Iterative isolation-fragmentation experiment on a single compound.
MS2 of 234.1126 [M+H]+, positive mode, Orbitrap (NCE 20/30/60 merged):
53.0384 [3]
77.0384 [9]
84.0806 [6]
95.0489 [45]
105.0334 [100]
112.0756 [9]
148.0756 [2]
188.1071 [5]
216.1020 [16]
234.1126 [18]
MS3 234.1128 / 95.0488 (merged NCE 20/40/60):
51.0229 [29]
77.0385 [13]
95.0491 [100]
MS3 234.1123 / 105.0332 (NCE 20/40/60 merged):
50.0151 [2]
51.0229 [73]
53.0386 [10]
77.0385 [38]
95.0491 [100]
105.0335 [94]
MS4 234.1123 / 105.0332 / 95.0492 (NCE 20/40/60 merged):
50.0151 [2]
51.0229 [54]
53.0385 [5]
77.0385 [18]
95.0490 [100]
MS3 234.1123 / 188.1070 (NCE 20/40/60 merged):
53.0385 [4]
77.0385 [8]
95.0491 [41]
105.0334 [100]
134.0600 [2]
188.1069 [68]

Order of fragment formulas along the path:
C13H16NO3+, minus C7H9NO2 gives C6H7O+
C13H16NO3+, minus C6H11NO2 gives C7H5O+
C13H16NO3+, minus CH2O2 gives C12H14NO+
1. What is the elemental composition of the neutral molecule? C13H15NO3
2. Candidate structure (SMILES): O=C(O)C1CCCN(C(=O)c2ccccc2)C1
